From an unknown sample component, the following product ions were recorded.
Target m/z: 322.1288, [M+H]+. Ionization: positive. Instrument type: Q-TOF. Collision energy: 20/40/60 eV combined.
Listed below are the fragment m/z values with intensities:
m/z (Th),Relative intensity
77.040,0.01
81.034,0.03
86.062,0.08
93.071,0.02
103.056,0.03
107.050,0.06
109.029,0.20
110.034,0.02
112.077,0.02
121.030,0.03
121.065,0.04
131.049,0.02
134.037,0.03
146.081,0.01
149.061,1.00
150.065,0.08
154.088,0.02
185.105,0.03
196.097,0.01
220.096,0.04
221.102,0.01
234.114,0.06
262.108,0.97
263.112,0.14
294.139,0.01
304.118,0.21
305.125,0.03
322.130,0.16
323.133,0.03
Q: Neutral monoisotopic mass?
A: 321.1212
Q: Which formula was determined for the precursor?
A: C16H20NO6+
Q: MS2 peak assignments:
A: 304.118 C16H18NO5+; 262.108 C14H16NO4+; 149.061 C9H9O2+
Q: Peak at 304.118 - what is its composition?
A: C16H18NO5+
Q: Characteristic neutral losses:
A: H2O (water) to 304.118, C2H4O2 (acetic acid) to 262.108
Q: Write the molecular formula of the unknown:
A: C16H19NO6
Q: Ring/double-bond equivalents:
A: 8
Q: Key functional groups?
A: carboxylic acid; amide; benzene ring; morpholine
Q: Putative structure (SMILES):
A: c1cccc2c1OC(C)C(C(=O)N1CCOCC1CC(=O)O)O2
Q: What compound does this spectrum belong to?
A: 2-[4-(3-methyl-2,3-dihydro-1,4-benzodioxine-2-carbonyl)morpholin-3-yl]acetic acid
